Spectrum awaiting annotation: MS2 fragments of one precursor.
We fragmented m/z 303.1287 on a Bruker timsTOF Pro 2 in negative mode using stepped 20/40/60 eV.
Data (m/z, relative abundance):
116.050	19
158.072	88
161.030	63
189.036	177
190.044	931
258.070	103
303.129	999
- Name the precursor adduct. [M-H]-
- What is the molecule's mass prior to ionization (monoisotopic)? 304.1358
- What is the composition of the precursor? C15H19N4OS-
- Fragment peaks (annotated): 258.070 C13H12N3OS-; 190.044 C9H8N3S-; 158.072 C9H8N3-
- formula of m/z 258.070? C13H12N3OS-
- What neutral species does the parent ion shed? C2H7N (dimethylamine or ethylamine) to 258.070
- Give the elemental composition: C15H20N4OS
- Determine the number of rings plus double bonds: 8
- Detected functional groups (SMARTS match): amide; thioether; benzene ring
- Connectivity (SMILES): c1cc(-c2nnc(SCCCC(=O)N(C)C)[nH]2)ccc1C
